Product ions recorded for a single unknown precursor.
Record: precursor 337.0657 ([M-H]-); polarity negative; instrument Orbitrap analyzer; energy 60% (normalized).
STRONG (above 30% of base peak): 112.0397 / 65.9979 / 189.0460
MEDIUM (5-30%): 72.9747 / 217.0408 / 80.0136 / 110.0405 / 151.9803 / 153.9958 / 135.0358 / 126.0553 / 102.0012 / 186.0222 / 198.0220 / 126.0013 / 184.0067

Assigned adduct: [M-H]-. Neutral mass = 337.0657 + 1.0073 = 338.0730 Da.
5 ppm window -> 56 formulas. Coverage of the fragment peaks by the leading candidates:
C10H16ClFN6O2S +0.5 ppm, 97%
C9H16FN6O3PS +1.0 ppm, 100%
C15H15FN2O4S -2.0 ppm, 100%
Parsimony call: C15H15FN2O4S (-2.0 ppm, RDBE 9) beats C9H16FN6O3PS, which covers the fragments equally but needs more heteroatom kinds.
Interpreting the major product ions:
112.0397 C5H6NO2-, loss of C10H8FNO2S
110.0405 C6H5FN-, loss of C9H9NO4S
80.0136 C4H2NO-, loss of C11H12FNO3S
72.9747 C2HOS-, loss of C13H13FN2O3
65.9979 C3NO-, loss of C12H14FNO3S
Pretty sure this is CCOC(=O)C=C1SCC(=O)N1CC(=O)Nc1cccc(F)c1 - formula checks out as C15H15FN2O4S.
